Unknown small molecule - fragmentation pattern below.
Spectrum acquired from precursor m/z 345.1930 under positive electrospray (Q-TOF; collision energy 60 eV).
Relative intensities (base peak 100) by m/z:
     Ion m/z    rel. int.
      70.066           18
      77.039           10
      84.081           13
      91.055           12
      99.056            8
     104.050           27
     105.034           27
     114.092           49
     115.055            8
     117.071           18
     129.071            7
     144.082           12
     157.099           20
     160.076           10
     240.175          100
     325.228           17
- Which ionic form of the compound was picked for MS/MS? [M+H]+
- what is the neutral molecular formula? C18H24N4O3
- Structure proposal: O=C(NCCc1coc(-c2ccccc2)n1)NCCN1CCOCC1
